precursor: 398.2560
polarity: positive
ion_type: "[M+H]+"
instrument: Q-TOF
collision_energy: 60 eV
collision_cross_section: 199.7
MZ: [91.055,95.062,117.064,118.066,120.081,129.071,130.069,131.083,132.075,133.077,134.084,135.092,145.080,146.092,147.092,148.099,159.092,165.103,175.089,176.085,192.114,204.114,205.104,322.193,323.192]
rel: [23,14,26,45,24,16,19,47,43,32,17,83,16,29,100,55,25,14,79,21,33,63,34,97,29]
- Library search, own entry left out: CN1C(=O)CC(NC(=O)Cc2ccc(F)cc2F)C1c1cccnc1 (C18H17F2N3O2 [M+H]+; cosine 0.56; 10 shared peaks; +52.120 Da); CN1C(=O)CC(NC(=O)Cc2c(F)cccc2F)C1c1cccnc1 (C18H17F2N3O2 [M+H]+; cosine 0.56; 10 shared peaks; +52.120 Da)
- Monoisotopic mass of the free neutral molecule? 397.2478
- What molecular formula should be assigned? C22H31N5O2
- The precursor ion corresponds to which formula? C22H32N5O2+
- What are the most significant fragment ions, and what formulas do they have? 322.193 C20H24N3O+, 147.092 C9H11N2+, 135.092 C8H11N2+
- What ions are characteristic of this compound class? 91.055 = benzyl/tropylium
- Structure, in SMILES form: NC(CNC(=O)Cn1cnc2c1CCNC21CCOCC1)c1ccccc1CC
